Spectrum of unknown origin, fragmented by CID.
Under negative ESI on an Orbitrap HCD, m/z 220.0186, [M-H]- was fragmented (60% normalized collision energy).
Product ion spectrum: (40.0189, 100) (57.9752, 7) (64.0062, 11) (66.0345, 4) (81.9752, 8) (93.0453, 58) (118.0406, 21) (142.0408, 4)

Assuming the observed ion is [M-H]-, M is 220.0186 + 1.0073 = 221.0259 Da.
Only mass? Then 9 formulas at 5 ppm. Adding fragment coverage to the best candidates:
C9H7N3O2S -0.1 ppm, 100%
C8H9ClFNO3 +1.7 ppm, 49%
C6H11ClF3NS +2.7 ppm, 51%
C4H10F3N3S2 -4.3 ppm, 51%
C6H5F2N3O4 +4.8 ppm, 64%
m/z 93.0453 fits C5H5N2- from C9H7N3O2S but has no sub-formula in C6H5F2N3O4.
With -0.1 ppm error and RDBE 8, C9H7N3O2S fits the fragments better than the alternatives.
Peak-by-peak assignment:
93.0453 C5H5N2-, loss of C4HNO2S
81.9752 C3NS-, loss of C6H6N2O2
Interpreted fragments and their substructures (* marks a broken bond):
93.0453 *Nc1ccccn1
81.9752 *c1csc(*)n1
Annotation: O=C(O)c1csc(Nc2ccccn2)n1, C9H7N3O2S
